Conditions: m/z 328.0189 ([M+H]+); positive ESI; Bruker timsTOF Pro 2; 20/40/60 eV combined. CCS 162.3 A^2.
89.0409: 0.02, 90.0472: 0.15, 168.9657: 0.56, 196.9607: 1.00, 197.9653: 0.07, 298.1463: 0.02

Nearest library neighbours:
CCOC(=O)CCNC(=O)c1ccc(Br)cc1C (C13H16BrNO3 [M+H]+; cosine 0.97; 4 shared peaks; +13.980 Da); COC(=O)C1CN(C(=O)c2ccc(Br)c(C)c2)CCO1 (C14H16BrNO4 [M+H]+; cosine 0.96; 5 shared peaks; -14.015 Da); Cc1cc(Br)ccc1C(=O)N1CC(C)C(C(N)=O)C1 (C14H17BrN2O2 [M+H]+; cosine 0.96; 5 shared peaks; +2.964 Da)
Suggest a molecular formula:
C13H14BrNO4
Anyone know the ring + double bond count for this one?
7
Annotated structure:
Cc1c(Br)cccc1C(=O)N1CCOC(C(=O)O)C1
